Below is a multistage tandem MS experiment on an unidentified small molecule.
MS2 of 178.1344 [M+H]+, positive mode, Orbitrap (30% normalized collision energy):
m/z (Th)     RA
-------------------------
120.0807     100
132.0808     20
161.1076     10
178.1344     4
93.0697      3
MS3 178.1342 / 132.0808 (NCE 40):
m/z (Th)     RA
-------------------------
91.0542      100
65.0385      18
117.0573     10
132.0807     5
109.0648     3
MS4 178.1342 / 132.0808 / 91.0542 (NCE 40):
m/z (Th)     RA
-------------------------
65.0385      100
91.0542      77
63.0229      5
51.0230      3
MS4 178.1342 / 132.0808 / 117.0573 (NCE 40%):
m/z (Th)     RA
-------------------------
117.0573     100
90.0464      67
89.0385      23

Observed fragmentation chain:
C10H16N3+, minus CH6N2 gives C9H10N+, minus C2H3N gives C7H7+
C10H16N3+, minus CH6N2 gives C9H10N+, minus CH3 gives C8H7N+
FORMULA: C10H15N3
SMILES: CC(N)=NCc1cccc(CN)c1
